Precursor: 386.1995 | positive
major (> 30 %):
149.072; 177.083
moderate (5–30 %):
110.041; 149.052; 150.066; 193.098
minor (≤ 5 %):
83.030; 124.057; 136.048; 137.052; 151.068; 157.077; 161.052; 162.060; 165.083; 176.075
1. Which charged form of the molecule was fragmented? [M+H]+
2. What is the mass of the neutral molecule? 385.1914
3. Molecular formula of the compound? C20H24FN5O2
4. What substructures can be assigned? amide; benzene ring; imidazole; pyrazole; aryl fluoride
5. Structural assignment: CC1Cc2c(C(=O)NCCc3nc4c(F)cccc4n3C)nn(C)c2C(C)O1
6. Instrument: Bruker timsTOF Pro 2
7. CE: 60 eV
8. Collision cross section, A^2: 196.1
